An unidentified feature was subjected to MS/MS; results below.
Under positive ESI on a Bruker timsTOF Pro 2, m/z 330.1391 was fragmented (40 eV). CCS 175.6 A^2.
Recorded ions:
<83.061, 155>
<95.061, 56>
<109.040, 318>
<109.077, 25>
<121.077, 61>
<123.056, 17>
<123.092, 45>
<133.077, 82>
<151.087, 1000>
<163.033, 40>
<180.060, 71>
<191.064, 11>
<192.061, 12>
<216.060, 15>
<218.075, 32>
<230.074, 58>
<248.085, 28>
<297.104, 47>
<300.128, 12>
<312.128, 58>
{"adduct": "[M+H]+", "formula": "C16H19N5OS", "smiles": "CCc1nc(NC2CCOC2c2nccn2C)c2ccsc2n1", "name": "2-ethyl-N-[(2S,3S)-2-(1-methyl-1H-imidazol-2-yl)oxolan-3-yl]thieno[2,3-d]pyrimidin-4-amine"}
